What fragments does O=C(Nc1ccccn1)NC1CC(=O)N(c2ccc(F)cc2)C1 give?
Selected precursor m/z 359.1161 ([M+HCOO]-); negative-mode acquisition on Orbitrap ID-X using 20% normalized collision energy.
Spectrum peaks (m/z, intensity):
313.1089 Th, 15
176.0509 Th, 16
136.0507 Th, 14
93.0451 Th, 40
44.9976 Th, 19
41.9980 Th, 100 = CNO-
